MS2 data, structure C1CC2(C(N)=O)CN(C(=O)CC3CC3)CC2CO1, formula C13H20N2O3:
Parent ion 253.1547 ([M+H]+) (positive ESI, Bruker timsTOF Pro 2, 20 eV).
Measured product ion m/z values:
83.0470 (4.4)
126.0917 (82.2)
154.0872 (3.9)
169.0973 (33.0)
171.1129 (100.0)
197.0951 (7.0)
208.1343 (15.8)
253.1555 (88.8)
